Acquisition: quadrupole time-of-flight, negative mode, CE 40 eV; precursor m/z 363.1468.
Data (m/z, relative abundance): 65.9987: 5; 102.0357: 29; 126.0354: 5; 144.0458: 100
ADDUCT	[M-H]-
FORMULA	C20H20N4O3
SMILES	O=C(NCc1cc(-c2ccccc2)on1)c1ccc(N2CCOCC2)nc1
